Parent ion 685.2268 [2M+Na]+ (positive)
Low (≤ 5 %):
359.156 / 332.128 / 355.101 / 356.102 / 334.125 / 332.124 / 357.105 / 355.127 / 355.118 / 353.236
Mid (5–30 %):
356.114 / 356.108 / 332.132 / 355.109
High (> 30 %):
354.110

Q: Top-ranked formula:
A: C16H18ClN5O
Q: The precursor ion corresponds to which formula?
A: C32H36Cl2N10NaO2+
Q: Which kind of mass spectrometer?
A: Bruker timsTOF Pro 2
Q: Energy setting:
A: 20 eV
Q: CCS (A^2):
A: 257.8
